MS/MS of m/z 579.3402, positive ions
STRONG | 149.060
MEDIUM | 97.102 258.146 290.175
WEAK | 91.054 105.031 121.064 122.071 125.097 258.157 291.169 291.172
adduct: [2M+H]+
formula: C17H23NO3
fragments: 290.175 C17H24NO3+, 149.060 C9H9O2+, 121.064 C8H9O+, 97.102 C7H13+, 91.054 C7H7+
smiles: C(=O)(OC)c1ccc(CNC(=O)CC2CCCCC2)cc1
instrument: Bruker timsTOF Pro 2
collision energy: 60 eV
ccs: 245.6
